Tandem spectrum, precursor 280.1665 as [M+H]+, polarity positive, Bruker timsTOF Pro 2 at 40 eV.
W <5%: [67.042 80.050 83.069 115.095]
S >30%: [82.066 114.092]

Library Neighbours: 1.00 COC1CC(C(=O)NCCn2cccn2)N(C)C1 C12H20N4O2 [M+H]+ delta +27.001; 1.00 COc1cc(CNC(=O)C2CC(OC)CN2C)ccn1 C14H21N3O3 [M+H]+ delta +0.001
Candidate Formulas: C14H21N3O3 (+3.3 ppm), C9H22ClN7O (+6.4 ppm), C11H25N3O3S (-8.7 ppm); 12 CHNOPSFCl formulas within 10 ppm
Formula: C14H21N3O3
Fragments: 114.092 C6H12NO+, 82.066 C5H8N+, 67.042 C4H5N+
Name: (2S,4S)-4-methoxy-N-[(6-methoxypyridin-2-yl)methyl]-1-methylpyrrolidine-2-carboxamide
Smiles: COc1cccc(CNC(=O)C2CC(OC)CN2C)n1
